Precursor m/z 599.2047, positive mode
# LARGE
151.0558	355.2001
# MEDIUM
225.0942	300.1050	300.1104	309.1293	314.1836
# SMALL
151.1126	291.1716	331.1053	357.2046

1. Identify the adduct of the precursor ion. [2M+H]+
2. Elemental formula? C14H18FNO3S
3. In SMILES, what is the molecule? Cc1cc(F)cc(C)c1C(=O)NCC1CCCS1(=O)=O
4. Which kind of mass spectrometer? Bruker timsTOF Pro 2
5. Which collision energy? 20/40/60 eV combined
6. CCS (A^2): 231.6
